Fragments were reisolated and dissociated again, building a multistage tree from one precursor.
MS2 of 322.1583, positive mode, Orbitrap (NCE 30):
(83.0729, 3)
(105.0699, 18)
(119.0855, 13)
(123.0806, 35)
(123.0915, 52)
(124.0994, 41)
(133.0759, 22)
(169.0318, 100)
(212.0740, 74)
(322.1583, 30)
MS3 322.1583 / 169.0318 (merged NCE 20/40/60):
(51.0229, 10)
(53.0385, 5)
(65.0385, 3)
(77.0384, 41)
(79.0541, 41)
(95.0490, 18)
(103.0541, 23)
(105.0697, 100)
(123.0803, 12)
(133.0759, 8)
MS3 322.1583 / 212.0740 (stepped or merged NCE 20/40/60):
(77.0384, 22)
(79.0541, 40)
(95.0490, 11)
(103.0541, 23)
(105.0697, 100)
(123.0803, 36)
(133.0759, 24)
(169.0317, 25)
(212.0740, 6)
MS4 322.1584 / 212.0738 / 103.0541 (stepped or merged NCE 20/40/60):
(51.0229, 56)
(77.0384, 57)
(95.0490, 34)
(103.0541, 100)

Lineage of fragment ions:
C16H24N3O2S+, minus C8H15N3 gives C8H9O2S+
C16H24N3O2S+, minus C6H10N2 gives C10H14NO2S+, minus C2H7NO2S gives C8H7+
Adduct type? [M+H]+. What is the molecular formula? C16H23N3O2S. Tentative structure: Cc1ccc(C)c(S(=O)(=O)N(C)Cc2c(C)nn(C)c2C)c1.
